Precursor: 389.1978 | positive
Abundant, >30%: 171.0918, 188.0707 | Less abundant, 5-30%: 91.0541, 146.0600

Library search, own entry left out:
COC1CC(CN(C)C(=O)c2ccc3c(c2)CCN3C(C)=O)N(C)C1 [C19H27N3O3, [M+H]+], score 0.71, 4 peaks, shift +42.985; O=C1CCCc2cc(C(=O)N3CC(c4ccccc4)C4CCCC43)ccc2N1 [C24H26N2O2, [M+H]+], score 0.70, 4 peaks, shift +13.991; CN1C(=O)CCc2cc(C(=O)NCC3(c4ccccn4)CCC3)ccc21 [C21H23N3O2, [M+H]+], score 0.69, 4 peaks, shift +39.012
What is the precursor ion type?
[M+H]+
Elemental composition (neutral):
C23H24N4O2
For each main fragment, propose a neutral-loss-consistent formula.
188.0707 C11H10NO2+; 171.0918 C11H11N2+; 146.0600 C9H8NO+; 91.0541 C7H7+
What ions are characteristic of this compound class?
91.0541 = benzyl/tropylium
Translate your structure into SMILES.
CC(=O)N1CCc2cc(C(=O)N(C)Cc3nccn3Cc3ccccc3)ccc21
Instrument:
Orbitrap ID-X
CE:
30% (normalized)
